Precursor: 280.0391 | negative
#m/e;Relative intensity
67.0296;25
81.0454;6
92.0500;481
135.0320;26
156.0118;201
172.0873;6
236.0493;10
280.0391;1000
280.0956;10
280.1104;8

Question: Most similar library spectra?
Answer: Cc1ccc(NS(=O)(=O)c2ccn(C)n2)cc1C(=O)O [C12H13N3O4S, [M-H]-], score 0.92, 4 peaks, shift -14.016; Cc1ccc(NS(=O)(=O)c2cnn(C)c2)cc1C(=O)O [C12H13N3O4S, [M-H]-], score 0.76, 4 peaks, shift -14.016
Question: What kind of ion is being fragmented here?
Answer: [M-H]-
Question: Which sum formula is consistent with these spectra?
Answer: C11H11N3O4S
Question: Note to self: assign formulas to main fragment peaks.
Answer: 156.0118 C6H6NO2S-, 92.0500 C6H6N-
Question: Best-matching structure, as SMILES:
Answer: Cn1ccc(S(=O)(=O)Nc2cccc(C(=O)O)c2)n1
Question: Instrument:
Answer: Orbitrap ID-X
Question: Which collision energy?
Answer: NCE 20%
